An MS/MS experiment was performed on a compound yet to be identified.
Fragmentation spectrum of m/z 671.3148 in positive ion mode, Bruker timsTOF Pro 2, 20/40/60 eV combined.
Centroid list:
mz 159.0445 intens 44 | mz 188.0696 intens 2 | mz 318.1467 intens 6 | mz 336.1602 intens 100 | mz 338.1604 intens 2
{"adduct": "[2M+H]+", "formula": "C21H21NO3", "smiles": "Cc1cccc2cc(C(=O)N3CCC(CO)(c4ccccc4)C3)oc12"}
